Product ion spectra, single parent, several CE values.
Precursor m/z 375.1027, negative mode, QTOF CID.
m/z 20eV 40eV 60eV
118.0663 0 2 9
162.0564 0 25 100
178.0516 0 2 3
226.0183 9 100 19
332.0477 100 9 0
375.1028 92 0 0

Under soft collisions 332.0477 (C15H12N2O5S-) leads; under hard collisions 162.0564 (C9H8NO2-) leads.
Determine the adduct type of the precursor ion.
[M-H]-
Empirical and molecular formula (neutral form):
C18H20N2O5S
In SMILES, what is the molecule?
CC(C)Oc1ccc(NS(=O)(=O)c2ccc(N3CCOC3=O)cc2)cc1
